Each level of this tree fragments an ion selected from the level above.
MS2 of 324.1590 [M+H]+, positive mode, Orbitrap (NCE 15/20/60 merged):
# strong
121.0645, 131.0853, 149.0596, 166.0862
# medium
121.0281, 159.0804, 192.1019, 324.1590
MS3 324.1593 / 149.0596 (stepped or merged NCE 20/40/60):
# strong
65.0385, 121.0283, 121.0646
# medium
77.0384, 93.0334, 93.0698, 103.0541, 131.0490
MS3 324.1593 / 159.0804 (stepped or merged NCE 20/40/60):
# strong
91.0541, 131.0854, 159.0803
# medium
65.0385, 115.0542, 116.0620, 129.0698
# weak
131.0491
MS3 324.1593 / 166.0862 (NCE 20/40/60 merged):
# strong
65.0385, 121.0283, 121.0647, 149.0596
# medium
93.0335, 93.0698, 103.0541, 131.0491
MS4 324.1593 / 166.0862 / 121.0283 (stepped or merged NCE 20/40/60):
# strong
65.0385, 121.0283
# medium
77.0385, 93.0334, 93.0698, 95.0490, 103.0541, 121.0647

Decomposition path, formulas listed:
C20H22NO3+, minus C11H13NO gives C9H9O2+
C20H22NO3+, minus C9H11NO2 gives C11H11O+
C20H22NO3+, minus C11H10O gives C9H12NO2+, minus C2H7N gives C7H5O2+
What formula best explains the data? C20H21NO3
Known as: N-[1-(1-benzofuran-2-yl)propan-2-yl]-2-ethoxybenzamide
Please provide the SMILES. CCOc1ccccc1C(=O)NC(C)Cc1cc2ccccc2o1
